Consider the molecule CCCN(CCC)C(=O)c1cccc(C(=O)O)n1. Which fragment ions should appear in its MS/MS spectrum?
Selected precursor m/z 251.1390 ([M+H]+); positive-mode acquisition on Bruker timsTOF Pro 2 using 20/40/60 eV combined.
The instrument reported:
peak_mz = [122.024, 251.139, 209.093, 94.029, 177.103, 78.034, 191.082, 149.036, 163.087, 205.134, 233.128, 106.030, 100.113, 66.034, 150.019, 103.030]
abundance = [100, 89, 76, 76, 73, 66, 62, 49, 47, 41, 24, 23, 19, 17, 17, 15]
annotation = ["C6H4NO2+", "C13H19N2O3+", "C10H13N2O3+", "C5H4NO+", "C10H13N2O+", "C5H4N+", "C10H11N2O2+", "C7H5N2O2+", "C9H11N2O+", "C12H17N2O+", "C13H17N2O2+", "C6H4NO+", "C6H14N+", "C4H4N+", "C7H4NO3+", ""]
Ion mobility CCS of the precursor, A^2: 158.6
